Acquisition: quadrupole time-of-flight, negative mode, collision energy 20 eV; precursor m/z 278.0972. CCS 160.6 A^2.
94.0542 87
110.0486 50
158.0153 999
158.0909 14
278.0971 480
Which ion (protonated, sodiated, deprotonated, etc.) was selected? [M-H]-. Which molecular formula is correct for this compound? C13H17N3O2S. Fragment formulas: 158.0153 C5H6N2O2S-, 94.0542 C5H6N2-. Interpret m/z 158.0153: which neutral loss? C8H10N. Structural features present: aniline nitrogen; sulfonamide; benzene ring; pyrazole. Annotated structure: Cc1cccc(N(C)S(=O)(=O)c2c(C)n[nH]c2C)c1.
